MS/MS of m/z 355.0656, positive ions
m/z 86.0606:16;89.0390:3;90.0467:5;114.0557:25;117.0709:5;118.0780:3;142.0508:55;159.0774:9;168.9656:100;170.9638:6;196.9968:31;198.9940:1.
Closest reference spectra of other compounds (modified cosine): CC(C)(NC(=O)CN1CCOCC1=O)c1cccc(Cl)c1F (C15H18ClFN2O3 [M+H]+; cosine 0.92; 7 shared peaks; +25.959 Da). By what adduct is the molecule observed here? [M+H]+. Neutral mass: 354.0579. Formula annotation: C15H19BrN2O3. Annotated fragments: 196.9968 C9H10Br+, 142.0508 C6H8NO3+, 114.0557 C5H8NO2+. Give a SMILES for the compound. CC(C)(NC(=O)CN1CCOCC1=O)c1ccccc1Br. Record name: N-[2-(2-bromophenyl)propan-2-yl]-2-(3-oxomorpholin-4-yl)acetamide. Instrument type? Bruker timsTOF Pro 2. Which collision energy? 20/40/60 eV combined. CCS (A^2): 237.9.
